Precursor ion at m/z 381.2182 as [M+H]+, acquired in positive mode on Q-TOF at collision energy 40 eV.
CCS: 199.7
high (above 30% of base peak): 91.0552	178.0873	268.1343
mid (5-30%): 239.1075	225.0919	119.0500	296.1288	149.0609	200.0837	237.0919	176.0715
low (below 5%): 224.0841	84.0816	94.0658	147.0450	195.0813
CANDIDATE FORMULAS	C20H29FN2O4 (-0.6 ppm), C23H28N2O3 (+2.4 ppm), C18H28F4N2O2 (+5.9 ppm); 52 CHNOPSFCl formulas within 10 ppm
FORMULA	C23H28N2O3
FRAGMENTS	296.1288 C18H18NO3+; 268.1343 C17H18NO2+; 237.0919 C16H13O2+; 178.0873 C10H12NO2+; 176.0715 C10H10NO2+; 149.0609 C9H9O2+; 119.0500 C8H7O+; 91.0552 C7H7+
SMILES	CN(Cc1ccc2c(c1)OCCO2)C(=O)c1ccc(CN2CCCCC2)cc1
